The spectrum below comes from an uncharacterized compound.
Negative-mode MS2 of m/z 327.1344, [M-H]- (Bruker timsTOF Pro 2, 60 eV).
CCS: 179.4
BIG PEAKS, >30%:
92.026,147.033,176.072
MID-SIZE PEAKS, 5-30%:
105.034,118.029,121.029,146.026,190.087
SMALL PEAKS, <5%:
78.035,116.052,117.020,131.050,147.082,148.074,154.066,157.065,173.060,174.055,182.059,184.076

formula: C18H20N2O4
groups: carboxylic acid, amide, benzene ring, pyridine
name: (2R)-3-methyl-2-({3-[(pyridin-3-yl)methoxy]phenyl}formamido)butanoic acid
smiles: CC(C)C(NC(=O)c1cccc(OCc2cccnc2)c1)C(=O)O
